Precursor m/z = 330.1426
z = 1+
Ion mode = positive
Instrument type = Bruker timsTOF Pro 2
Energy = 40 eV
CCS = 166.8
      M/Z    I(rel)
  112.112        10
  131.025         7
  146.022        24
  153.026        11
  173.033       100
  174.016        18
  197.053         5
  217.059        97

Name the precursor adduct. [M+H]+. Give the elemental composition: C15H18F3N3O2. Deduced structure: CC(C)CC1C(=O)NCCN1C(=O)c1ncccc1C(F)(F)F.
